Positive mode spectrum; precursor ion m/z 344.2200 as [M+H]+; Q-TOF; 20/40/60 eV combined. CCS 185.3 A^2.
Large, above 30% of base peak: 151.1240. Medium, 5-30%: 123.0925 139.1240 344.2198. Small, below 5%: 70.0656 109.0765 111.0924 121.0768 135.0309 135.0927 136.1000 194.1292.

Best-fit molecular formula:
C17H25N7O
Canonical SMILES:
CCc1nn(C)c(CC)c1CNC(=O)Nc1nn(C(C)C)cc1C#N
So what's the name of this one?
1-[4-cyano-1-(propan-2-yl)-1H-pyrazol-3-yl]-3-[(3,5-diethyl-1-methyl-1H-pyrazol-4-yl)methyl]urea
